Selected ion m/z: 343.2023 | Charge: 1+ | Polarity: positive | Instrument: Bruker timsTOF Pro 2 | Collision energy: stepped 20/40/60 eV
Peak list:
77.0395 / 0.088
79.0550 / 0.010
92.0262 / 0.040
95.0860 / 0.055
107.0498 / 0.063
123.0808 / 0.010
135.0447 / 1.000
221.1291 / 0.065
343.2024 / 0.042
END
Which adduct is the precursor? [M+H]+. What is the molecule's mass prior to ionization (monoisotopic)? 342.1943. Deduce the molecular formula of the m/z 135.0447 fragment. C8H7O2+. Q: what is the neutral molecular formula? C20H26N2O3. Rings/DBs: 9. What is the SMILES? COc1ccc(C(=O)N2CCN(C(=O)CC3=CCCCC3)CC2)cc1.
